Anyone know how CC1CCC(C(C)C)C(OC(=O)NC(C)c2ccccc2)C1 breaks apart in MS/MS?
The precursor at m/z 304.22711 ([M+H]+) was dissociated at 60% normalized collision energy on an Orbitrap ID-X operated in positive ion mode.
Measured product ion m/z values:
mz,intensity,formula
105.06942,999,C8H9+
62.02329,91,CH4NO2+
55.05389,90,C4H7+
79.05376,58,C6H7+
83.08511,55,C6H11+
174.12730,41,C12H16N+
91.05362,39,C7H7+
103.05389,39,C8H7+
150.12717,34,C10H16N+
95.04860,32,C6H7O+
